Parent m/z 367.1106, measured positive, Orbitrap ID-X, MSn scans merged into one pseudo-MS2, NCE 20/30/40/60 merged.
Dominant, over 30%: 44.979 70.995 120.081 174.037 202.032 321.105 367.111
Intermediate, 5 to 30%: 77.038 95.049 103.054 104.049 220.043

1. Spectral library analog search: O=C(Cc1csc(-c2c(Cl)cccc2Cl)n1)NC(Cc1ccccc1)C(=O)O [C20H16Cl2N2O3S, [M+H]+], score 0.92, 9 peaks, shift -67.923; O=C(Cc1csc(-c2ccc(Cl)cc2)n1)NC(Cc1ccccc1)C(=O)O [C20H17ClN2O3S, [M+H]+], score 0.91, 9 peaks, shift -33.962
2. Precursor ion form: [M+H]+
3. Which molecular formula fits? C20H18N2O3S
4. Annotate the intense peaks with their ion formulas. 321.105 C19H17N2OS+; 202.032 C11H8NOS+; 174.037 C10H8NS+
5. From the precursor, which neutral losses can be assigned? CH2O2 (formic acid (or H2O + CO)) to 321.105
6. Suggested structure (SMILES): O=C(Cc1csc(-c2ccccc2)n1)NC(Cc1ccccc1)C(=O)O
